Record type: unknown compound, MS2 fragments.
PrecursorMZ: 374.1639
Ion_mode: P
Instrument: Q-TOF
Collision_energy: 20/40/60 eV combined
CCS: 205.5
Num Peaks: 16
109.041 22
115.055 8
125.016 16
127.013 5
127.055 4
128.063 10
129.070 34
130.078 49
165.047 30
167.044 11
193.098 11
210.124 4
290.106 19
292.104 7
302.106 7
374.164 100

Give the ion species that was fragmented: [M+H]+
What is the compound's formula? C20H24ClN3O2
Report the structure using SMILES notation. Cc1c(C(=O)NC2CC(c3ccc(Cl)cc3)C2)cnn1C1CCOCC1
Putative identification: 5-methyl-1-(oxan-4-yl)-N-[(1r,3r)-3-(4-chlorophenyl)cyclobutyl]-1H-pyrazole-4-carboxamide
